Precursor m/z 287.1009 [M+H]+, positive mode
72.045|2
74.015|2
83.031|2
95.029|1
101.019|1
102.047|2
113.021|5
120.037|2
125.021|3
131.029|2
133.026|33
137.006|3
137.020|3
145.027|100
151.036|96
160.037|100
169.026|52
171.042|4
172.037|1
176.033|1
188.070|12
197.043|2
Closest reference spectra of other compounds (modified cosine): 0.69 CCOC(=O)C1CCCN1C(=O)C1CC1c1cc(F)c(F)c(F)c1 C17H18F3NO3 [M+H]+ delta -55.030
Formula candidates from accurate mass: C15H17ClF2O (+0.1 ppm), C13H13F3N2O2 (+2.5 ppm), C12H18ClF3O2 (-3.9 ppm), C15H20ClFS (-7.7 ppm); 37 CHNOPSFCl formulas within 10 ppm
Determine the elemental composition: C13H13F3N2O2
Suggested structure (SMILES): CCN1C(=O)CC(C(N)=O)C1c1cc(F)c(F)c(F)c1
Instrument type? Bruker timsTOF Pro 2
Which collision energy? 60 eV
Collision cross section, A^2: 162.4
